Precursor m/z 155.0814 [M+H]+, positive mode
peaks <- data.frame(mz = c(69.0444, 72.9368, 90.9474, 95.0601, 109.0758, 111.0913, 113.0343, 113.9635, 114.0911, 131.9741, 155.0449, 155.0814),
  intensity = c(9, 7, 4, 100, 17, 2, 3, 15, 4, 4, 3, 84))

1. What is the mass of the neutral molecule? 154.0742
2. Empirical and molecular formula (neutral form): C7H10N2O2
3. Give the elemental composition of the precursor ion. C7H11N2O2+
4. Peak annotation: 109.0758 C6H9N2+, 95.0601 C5H7N2+, 69.0444 C3H5N2+
5. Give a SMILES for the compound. Cn1cc(CCC(=O)O)cn1
6. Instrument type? Orbitrap ID-X
7. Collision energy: 20% (normalized)
